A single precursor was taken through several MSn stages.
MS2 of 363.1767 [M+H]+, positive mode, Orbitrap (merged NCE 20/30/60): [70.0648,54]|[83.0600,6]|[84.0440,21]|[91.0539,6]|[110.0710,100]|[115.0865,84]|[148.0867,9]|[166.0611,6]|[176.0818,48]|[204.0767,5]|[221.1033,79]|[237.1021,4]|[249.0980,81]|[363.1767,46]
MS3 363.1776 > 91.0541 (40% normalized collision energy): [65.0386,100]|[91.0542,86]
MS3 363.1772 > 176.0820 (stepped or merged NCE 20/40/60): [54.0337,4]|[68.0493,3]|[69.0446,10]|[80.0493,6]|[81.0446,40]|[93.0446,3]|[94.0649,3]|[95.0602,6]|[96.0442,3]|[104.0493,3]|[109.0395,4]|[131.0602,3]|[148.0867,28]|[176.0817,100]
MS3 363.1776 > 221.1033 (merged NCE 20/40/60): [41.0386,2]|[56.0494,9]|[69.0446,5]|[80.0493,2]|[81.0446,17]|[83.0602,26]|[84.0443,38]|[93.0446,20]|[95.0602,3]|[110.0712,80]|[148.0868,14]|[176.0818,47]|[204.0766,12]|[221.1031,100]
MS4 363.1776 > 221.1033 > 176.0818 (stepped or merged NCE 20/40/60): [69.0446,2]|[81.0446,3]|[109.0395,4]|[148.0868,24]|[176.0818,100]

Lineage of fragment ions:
C16H23N6O4+ -(C7H13N3O3)-> C9H10N3O+
C16H23N6O4+ -(C6H10N2O2)-> C10H13N4O2+ -(CH3NO)-> C9H10N3O+
Predicted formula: C16H22N6O4. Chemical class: Carboxylic acids and derivatives / Amino acids, peptides, and analogues. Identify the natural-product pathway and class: Amino acids and Peptides / Small peptides. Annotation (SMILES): NC(=O)C1CCCN1C(=O)C(Cc1cnc[nH]1)NC(=O)C1CCC(=O)N1. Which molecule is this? protirelin. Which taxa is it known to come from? Homo sapiens.
